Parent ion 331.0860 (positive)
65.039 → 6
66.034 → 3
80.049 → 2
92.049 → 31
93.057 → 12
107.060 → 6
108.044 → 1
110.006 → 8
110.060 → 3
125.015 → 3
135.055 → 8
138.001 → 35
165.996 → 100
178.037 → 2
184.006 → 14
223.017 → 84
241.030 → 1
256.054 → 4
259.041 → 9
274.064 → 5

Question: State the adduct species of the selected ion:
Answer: [M+H]+
Question: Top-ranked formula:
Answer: C15H14N4O3S
Question: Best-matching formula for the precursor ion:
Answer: C15H15N4O3S+
Question: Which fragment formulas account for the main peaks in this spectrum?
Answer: 223.017 C9H7N2O3S+, 165.996 C7H4NO2S+, 92.049 C6H6N+
Question: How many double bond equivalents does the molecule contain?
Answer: 11
Question: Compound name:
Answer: 1,3-dimethyl-2,4-dioxo-N-(pyridin-3-ylmethyl)-1,2,3,4-tetrahydrothieno[2,3-d]pyrimidine-6-carboxamide
Question: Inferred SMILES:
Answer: Cn1c(=O)c2cc(C(=O)NCc3cccnc3)sc2n(C)c1=O
Question: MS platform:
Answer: Orbitrap ID-X
Question: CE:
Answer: NCE 60
